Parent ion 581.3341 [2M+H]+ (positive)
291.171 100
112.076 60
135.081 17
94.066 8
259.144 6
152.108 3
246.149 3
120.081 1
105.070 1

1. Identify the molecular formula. C16H22N2O3
2. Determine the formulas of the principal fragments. 291.171 C16H23N2O3+, 135.081 C9H11O+, 112.076 C6H10NO+
3. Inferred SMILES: COCc1ccc(CNC(=O)C2CC3OCCC3N2)cc1
4. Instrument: Bruker timsTOF Pro 2
5. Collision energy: stepped 20/40/60 eV
6. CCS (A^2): 230.6
